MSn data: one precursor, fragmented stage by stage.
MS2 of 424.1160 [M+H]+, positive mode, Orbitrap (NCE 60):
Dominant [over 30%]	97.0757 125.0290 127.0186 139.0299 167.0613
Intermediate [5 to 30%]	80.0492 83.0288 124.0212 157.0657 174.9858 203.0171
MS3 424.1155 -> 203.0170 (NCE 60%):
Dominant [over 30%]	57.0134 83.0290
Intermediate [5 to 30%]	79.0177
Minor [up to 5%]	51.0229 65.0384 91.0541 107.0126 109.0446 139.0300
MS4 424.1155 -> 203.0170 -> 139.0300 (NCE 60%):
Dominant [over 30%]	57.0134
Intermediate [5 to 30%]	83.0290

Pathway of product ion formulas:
C19H23FN3O3S2+ -(C11H15N3S)-> C8H8FO3S+
Question: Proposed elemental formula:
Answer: C19H22FN3O3S2
Question: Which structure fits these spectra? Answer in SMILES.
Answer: CCOc1ccc(S(=O)(=O)NCC(c2ccsc2)n2nc(C)cc2C)cc1F
